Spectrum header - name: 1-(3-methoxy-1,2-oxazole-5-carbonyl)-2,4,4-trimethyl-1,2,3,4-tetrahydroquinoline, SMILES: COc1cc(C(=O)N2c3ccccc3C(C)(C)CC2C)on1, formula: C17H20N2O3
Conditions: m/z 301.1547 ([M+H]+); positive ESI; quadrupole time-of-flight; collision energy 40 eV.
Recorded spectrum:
# m/z,Relative (%),label
126.019,100,C5H4NO3+
128.050,8,C9H6N+
132.045,8,
143.073,15,C10H9N+
146.061,6,C9H8NO+
160.076,9,C10H10NO+
241.097,9,C14H13N2O2+
245.093,9,C13H13N2O3+
